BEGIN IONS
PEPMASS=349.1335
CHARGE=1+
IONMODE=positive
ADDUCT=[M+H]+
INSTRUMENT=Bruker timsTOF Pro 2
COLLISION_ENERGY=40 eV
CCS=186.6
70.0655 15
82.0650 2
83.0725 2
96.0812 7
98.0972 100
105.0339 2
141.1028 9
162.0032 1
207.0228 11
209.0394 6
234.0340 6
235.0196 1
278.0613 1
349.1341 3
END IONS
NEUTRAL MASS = 348.1256
PRECURSOR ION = C16H21N4O3S+
FRAGMENTS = 234.0340 C10H8N3O2S+; 209.0394 C9H9N2O2S+; 207.0228 C9H7N2O2S+; 141.1028 C7H13N2O+; 98.0972 C6H12N+; 96.0812 C6H10N+; 70.0655 C4H8N+
FORMULA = C16H20N4O3S
RDBE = 9
GROUPS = amide, tertiary amine, sulfonamide, benzene ring, pyridine, piperidine
SMILES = CN1CCC(NC(=O)c2nccc3c(S(N)(=O)=O)cccc23)CC1
